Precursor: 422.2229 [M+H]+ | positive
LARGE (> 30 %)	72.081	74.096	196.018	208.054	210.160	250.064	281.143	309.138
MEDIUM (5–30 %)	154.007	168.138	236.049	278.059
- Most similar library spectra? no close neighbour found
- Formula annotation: C20H31N5O3S
- Exercise: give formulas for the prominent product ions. 309.138 C14H21N4O2S+, 281.143 C13H21N4OS+, 250.064 C11H12N3O2S+, 236.049 C10H10N3O2S+, 208.054 C9H10N3OS+, 196.018 C7H6N3O2S+, 74.096 C4H12N+, 72.081 C4H10N+
- What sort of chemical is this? Organonitrogen compounds / N-arylamides
- Structure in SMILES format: CCCCNC(=O)C1CCN(c2nc(NC(C)=O)c(C(=O)N3CCCC3)s2)CC1
- What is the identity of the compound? N-BUTYL-1-[4-ACETAMIDO-5-(PYRROLIDINE-1-CARBONYL)-1,3-THIAZOL-2-YL]PIPERIDINE-4-CARBOXAMIDE
- Instrument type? Orbitrap ID-X
- Collision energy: NCE 60
